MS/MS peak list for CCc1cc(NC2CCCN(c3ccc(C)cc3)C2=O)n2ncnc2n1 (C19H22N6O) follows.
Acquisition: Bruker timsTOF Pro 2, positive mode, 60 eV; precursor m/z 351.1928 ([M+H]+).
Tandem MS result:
(160.1127 1000) = C11H14N+;(158.0969 166) = C11H12N+;(130.0657 73) = C9H8N+;(123.0668 184);(120.0814 113) = C8H10N+;(118.0655 327) = C8H8N+
(117.0579 108) = C8H7N+;(91.0547 303) = C7H7+
Collision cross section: 191.4
